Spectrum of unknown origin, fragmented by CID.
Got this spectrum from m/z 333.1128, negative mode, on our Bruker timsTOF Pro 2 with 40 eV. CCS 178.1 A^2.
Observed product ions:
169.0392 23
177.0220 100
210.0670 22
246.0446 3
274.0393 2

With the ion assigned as [M-H]-, the free molecule has mass 333.1128 + 1.0073 = 334.1201.
Of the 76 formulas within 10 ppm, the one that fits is C16H19ClN4O2 (+1.3 ppm, RDBE 9).
The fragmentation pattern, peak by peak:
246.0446 C12H9ClN3O-, loss of C4H9NO
210.0670 C12H8N3O-, loss of C4H10ClNO
177.0220 C9H6ClN2-, loss of C7H12N2O2
169.0392 C10H5N2O-, loss of C6H13ClN2O
Cleavage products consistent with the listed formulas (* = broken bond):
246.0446 *C(C)NC(=O)c1c[nH]nc1-c1ccccc1Cl
210.0670 *c1ccccc1-c1n[nH]cc1C(=O)NC(*)C
177.0220 *c1c[nH]nc1-c1ccccc1Cl
169.0392 *C(=O)c1c[nH]nc1-c1ccccc1*
Thus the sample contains 2-{[3-(2-chlorophenyl)-1H-pyrazol-4-yl]formamido}-N-ethyl-N-methylpropanamide (C16H19ClN4O2), drawn as CCN(C)C(=O)C(C)NC(=O)c1c[nH]nc1-c1ccccc1Cl.
